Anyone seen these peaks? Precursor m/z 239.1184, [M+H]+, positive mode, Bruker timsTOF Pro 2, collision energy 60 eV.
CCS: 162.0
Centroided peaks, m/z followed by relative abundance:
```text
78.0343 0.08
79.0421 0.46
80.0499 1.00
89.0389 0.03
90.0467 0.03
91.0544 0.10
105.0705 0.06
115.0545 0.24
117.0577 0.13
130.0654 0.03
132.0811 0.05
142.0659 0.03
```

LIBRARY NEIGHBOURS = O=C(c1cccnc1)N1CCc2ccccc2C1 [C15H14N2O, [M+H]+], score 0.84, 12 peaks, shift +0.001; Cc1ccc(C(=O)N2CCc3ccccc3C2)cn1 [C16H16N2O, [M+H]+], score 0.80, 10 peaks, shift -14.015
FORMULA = C15H14N2O
FRAGMENTS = 132.0811 C9H10N+, 117.0577 C8H7N+, 115.0545 C9H7+, 105.0705 C8H9+, 91.0544 C7H7+, 80.0499 C5H6N+, 79.0421 C5H5N+, 78.0343 C5H4N+
RDBE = 10
SMILES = O=C(c1ccncc1)N1CCc2ccccc2C1
NAME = 2-(pyridine-4-carbonyl)-1,2,3,4-tetrahydroisoquinoline
